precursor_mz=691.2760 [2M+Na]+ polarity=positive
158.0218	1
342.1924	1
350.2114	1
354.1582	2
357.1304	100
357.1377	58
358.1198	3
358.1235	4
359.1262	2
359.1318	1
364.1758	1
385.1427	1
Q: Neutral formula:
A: C19H18N4O2
Q: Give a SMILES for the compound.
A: Cc1ccc(C(=O)NC(C)c2ccc(-c3cncnc3)cc2)c(=O)[nH]1
Q: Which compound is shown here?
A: 6-methyl-2-oxo-N-{1-[4-(pyrimidin-5-yl)phenyl]ethyl}-1,2-dihydropyridine-3-carboxamide
Q: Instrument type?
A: Bruker timsTOF Pro 2
Q: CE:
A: 40 eV
Q: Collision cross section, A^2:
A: 253.6
